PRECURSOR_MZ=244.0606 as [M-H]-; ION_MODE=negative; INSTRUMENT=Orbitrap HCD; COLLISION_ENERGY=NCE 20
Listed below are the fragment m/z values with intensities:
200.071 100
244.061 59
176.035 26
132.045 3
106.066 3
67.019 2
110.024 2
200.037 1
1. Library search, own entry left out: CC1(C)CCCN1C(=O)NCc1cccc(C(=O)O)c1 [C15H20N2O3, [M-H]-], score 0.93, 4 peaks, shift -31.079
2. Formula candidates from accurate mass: C8H12ClN5O2 (-0.3 ppm), C14H12FNS (+1.7 ppm), C13H11NO4 (-3.8 ppm), C6H16FN3O2S2 (+4.4 ppm); 8 CHNOPSFCl formulas within 5 ppm
3. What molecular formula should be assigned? C13H11NO4
4. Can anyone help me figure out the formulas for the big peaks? 200.071 C12H10NO2-, 176.035 C9H6NO3-, 132.045 C8H6NO-
5. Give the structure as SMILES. Cc1ccc(C(=O)O)cc1NC(=O)c1ccco1
